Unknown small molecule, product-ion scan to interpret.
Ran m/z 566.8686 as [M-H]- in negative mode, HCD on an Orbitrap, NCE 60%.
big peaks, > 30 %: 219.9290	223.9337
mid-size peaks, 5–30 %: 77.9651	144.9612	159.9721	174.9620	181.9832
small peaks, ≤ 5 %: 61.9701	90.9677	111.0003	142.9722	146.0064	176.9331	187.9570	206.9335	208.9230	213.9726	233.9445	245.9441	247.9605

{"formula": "C16H16Cl4N2O4S4", "name": "KC7f2", "smiles": "O=S(=O)(NCCSSCCNS(=O)(=O)c1cc(Cl)ccc1Cl)c1cc(Cl)ccc1Cl"}
